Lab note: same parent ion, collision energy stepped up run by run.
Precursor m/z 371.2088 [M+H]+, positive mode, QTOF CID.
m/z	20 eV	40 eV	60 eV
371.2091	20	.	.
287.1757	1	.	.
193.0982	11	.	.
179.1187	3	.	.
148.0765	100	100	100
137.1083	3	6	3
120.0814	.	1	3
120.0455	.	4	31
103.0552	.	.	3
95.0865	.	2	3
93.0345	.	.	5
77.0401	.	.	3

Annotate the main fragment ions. 193.0982 C10H13N2O2+, 148.0765 C9H10NO+, 120.0455 C7H6NO+. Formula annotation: C20H26N4O3. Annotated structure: Cc1nc(C2(NC(=O)CN3CCOc4ccccc43)CCCCCC2)no1.
